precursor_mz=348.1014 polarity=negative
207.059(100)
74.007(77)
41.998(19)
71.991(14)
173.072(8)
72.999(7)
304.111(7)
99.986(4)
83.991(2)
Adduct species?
[M-H]-
Formula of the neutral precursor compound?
C16H19N3O4S
Which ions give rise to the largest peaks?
207.059 C10H11N2OS-; 173.072 C10H9N2O-; 74.007 C2H4NS-; 71.991 C2H2NS-; 41.998 CNO-
Any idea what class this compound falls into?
Beta lactams
Natural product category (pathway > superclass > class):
Amino acids and Peptides / β-lactams / Penicillins
Structure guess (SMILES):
CC1(C)SC2C(NC(=O)C(N)c3ccccc3)C(=O)N2C1C(=O)O
Which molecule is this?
Ampicillin
Reported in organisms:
Streptomyces niveus, Streptomyces koyangensis and others
MS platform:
Orbitrap ID-X, MSn scans merged into one pseudo-MS2
Energy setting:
merged NCE 15/20/40/60
